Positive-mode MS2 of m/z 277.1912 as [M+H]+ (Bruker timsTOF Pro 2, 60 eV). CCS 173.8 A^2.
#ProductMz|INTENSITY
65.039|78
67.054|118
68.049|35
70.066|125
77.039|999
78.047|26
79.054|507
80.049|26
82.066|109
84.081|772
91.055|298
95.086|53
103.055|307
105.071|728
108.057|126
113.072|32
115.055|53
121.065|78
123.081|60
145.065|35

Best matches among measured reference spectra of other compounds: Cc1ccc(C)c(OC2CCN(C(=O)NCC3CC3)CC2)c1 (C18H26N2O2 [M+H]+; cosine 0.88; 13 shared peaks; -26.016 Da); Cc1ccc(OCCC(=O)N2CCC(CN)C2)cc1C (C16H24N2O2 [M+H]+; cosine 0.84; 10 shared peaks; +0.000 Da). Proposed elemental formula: C16H24N2O2. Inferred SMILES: CCNC(=O)N1CCC(Oc2cc(C)ccc2C)CC1.
